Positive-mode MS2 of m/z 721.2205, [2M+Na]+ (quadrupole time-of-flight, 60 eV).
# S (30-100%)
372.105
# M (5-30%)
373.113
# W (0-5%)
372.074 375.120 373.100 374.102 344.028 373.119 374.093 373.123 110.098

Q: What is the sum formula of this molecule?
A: C18H20FNO3S
Q: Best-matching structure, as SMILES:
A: CC(c1ccc(S(C)(=O)=O)cc1)N(C)C(=O)Cc1cccc(F)c1
